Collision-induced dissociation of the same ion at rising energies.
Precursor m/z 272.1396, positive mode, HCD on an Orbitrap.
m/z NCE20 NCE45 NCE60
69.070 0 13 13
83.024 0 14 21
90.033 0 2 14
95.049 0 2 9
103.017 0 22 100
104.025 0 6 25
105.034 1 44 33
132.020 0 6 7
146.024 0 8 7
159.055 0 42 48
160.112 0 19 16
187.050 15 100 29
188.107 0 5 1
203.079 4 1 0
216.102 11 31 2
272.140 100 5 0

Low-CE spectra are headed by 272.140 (C15H18N3O2+); high-CE spectra are headed by 103.017 (C7H3O+).
- Precursor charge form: [M+H]+
- Composition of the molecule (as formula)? C15H17N3O2
- Structure, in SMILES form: c1(-c2ccc(C(=O)N3CCCCC3)cc2)nc(C)no1
